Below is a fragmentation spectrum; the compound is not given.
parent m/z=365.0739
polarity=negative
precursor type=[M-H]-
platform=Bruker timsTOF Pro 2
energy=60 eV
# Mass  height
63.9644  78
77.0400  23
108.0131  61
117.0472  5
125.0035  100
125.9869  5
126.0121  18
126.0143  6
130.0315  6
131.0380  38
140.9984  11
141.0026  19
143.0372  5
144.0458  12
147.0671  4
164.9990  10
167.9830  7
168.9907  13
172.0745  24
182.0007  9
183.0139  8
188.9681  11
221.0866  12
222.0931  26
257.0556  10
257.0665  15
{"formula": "C17H19ClN2O3S", "smiles": "CN(C)S(=O)(=O)c1cc(NC(=O)CCc2ccccc2)ccc1Cl"}
